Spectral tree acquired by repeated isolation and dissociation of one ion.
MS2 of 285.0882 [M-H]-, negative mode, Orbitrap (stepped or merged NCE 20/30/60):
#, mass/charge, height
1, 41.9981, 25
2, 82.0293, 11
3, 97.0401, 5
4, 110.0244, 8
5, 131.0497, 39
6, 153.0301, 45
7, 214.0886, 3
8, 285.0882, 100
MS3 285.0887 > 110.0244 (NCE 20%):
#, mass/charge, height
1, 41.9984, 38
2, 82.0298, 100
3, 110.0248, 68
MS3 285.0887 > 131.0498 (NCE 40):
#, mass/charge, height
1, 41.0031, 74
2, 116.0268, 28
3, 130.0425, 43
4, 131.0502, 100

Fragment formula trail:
C15H13N2O4- -(C10H9NO2)-> C5H4NO2-
C15H13N2O4- -(C6H6N2O3)-> C9H7O-
Q: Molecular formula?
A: C15H14N2O4
Q: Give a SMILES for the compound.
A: Cc1ccc2oc(C(=O)NC3CCC(=O)NC3=O)cc2c1
